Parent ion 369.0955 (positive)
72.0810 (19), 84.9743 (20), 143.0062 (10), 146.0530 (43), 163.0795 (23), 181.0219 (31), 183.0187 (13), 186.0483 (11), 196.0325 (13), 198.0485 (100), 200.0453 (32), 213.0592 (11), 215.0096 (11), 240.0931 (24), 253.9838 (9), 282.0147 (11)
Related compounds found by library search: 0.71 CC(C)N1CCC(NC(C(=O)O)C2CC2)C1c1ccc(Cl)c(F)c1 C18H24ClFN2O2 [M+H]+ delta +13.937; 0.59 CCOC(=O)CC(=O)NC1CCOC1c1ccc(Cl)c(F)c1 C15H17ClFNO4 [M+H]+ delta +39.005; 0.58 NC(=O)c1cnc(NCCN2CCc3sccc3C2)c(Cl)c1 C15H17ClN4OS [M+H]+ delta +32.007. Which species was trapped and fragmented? [M+H]+. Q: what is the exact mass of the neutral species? 368.0874. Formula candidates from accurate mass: C21H17FO3S (-0.1 ppm), C14H17N4O6P (-0.9 ppm), C16H18ClFN4OS (+2.3 ppm); 150 CHNOPSFCl formulas within 10 ppm. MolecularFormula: C16H18ClFN4OS. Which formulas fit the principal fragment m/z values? 213.0592 C10H11ClFN2+, 198.0485 C10H10ClFN+, 196.0325 C10H8ClFN+, 186.0483 C9H10ClFN+, 181.0219 C10H7ClF+, 163.0795 C10H10FN+, 146.0530 C10H7F+, 72.0810 C4H10N+. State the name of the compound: N-[2-(4-chloro-3-fluorophenyl)-1-(propan-2-yl)pyrrolidin-3-yl]-1,2,3-thiadiazole-4-carboxamide. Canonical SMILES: CC(C)N1CCC(NC(=O)c2csnn2)C1c1ccc(Cl)c(F)c1. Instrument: Bruker timsTOF Pro 2. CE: 40 eV. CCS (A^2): 187.3.
